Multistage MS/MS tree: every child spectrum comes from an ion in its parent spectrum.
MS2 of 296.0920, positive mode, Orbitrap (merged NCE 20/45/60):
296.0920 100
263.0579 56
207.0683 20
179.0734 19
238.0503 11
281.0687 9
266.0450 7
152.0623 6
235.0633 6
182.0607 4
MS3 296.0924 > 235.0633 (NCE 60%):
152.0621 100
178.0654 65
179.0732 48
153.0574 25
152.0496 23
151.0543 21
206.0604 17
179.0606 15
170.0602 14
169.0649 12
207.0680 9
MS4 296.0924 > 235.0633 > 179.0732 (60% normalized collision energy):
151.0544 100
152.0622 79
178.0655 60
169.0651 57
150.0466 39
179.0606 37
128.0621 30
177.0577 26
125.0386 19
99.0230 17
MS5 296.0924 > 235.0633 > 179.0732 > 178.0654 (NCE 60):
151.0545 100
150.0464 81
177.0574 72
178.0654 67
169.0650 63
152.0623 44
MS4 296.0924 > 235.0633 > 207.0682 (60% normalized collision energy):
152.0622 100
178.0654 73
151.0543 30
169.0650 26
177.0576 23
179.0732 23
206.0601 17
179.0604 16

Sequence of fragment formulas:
C17H14NO4+ -(C2H5O2)-> C15H9NO2+ -(C2O2)-> C13H9N+ -(H)-> C13H8N+
C17H14NO4+ -(C2H5O2)-> C15H9NO2+ -(CO)-> C14H9NO+
- How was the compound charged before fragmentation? [M+H]+
- Elemental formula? C17H13NO4
- Molecule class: Alkaloids and derivatives / Aristolactams
- Biosynthetic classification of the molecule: Alkaloids / Tyrosine alkaloids
- What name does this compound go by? Piperolactam D
- Which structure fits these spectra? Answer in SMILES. COc1c(OC)c(O)c2c3c(cc4ccccc42)NC(=O)c13
